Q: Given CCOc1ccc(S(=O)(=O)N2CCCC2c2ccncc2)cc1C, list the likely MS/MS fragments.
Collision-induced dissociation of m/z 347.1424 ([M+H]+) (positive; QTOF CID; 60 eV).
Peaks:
79.042 19 [C5H5N+], 80.050 42 [C5H6N+], 91.055 8 [C7H7+], 92.050 7 [C6H6N+], 93.058 33 [C6H7N+], 104.050 10 [C7H6N+], 105.045 11 [C6H5N2+], 106.066 11 [C7H8N+], 118.065 9 [C8H8N+], 119.061 60 [C7H7N2+], 120.081 16 [C8H10N+], 130.065 7 [C9H8N+], 131.061 5 [C8H7N2+], 132.069 23 [C8H8N2+], 145.076 32 [C9H9N2+], 147.092 100 [C9H11N2+]
CCS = 190.0
